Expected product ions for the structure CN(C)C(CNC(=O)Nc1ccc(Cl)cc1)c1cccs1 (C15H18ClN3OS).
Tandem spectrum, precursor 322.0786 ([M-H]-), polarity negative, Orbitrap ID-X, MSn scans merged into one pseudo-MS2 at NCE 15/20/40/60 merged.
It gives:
strong (>30%): 126.0114 [C6H5ClN-] 41.9982 [CNO-]
medium (5-30%): 322.0776 [C15H17ClN3OS-] 169.0166 [C7H6ClN2O-]
